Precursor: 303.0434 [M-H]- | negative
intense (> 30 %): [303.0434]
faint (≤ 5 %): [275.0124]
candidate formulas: C15H13FN2S2 (+0.8 ppm), C11H16ClF3O2S (-1.6 ppm), C15H13O5P (+2.0 ppm), C14H12N2O4S (-3.6 ppm), C14H9FN2O5 (+3.7 ppm); 32 CHNOPSFCl formulas within 5 ppm
formula: C14H12N2O4S
fragments: 275.0124 C12H7N2O4S-
smiles: CCOC(=O)c1sc(NC(=O)c2ccco2)c(C#N)c1C
instrument: Orbitrap ID-X
collision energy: 20% (normalized)
